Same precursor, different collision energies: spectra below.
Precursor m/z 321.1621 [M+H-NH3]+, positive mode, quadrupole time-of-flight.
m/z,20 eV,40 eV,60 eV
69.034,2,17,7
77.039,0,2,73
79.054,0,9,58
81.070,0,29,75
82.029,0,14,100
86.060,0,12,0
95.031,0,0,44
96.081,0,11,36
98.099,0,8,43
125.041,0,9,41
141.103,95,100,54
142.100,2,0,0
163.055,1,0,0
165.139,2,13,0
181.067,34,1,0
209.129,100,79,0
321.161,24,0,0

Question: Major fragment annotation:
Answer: 181.067 C10H10FO2+; 165.139 C10H17N2+; 141.103 C7H13N2O+; 125.041 C7H6FO+; 96.081 C6H10N+; 95.031 C6H4F+; 86.060 C4H8NO+; 81.070 C6H9+
Question: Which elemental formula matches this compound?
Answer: C17H24FN3O3
Question: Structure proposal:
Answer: NC(=O)NCC1CCCCN1C(=O)CCCOc1ccccc1F
